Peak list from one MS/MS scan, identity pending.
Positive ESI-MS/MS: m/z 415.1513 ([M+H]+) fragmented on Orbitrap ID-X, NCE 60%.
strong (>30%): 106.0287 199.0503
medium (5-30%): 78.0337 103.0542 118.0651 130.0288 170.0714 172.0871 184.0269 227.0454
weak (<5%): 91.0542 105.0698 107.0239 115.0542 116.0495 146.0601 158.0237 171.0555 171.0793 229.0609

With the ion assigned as [M+H]+, the free molecule has mass 415.1513 - 1.0073 = 414.1440.
Against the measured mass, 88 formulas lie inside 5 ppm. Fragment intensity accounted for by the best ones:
C22H18N6O3 0.0 ppm, 100%
C13H20FN10O3P -0.3 ppm, 100%
C14H20ClFN10O2 -0.7 ppm, 100%
C15H24ClN8O2P -2.0 ppm, 100%
Rather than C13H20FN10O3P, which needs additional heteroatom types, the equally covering C22H18N6O3 is selected (0.0 ppm, RDBE 17).
Reading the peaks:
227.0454 C12H7N2O3+, loss of C10H12N4
199.0503 C11H7N2O2+, loss of C11H12N4O
184.0269 C10H4N2O2+, loss of C12H15N4O
172.0871 C10H10N3+, loss of C12H9N3O3
170.0714 C10H8N3+, loss of C12H11N3O3
130.0288 C8H4NO+, loss of C14H15N5O2
118.0651 C8H8N+, loss of C14H11N5O3
Putative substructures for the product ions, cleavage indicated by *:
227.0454 *C(=O)c1cc(-c2ccco2)nc2onc(C)c12
199.0503 *c1cc(-c2ccco2)nc2onc(C)c12
184.0269 *c1cc(-c2ccco2)nc2onc(*)c12
172.0871 *Cc1ccccc1Cn1cncn1
All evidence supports C22H18N6O3 with the connectivity Cc1noc2nc(-c3ccco3)cc(C(=O)NCc3ccccc3Cn3cncn3)c12.
